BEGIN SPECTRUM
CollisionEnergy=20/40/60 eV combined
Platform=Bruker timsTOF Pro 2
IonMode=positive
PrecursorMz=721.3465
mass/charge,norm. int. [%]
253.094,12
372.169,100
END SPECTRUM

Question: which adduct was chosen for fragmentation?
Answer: [2M+Na]+
Question: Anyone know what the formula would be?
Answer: C21H23N3O2
Question: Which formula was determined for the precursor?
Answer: C42H46N6NaO4+
Question: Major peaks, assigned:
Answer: 372.169 C21H23N3NaO2+, 253.094 C13H14N2NaO2+
Question: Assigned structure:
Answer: O=C(NCc1cccc(C(=O)N2CCCC2)c1)N1Cc2ccccc2C1
Question: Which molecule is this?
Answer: N-{[3-(pyrrolidine-1-carbonyl)phenyl]methyl}-2,3-dihydro-1H-isoindole-2-carboxamide
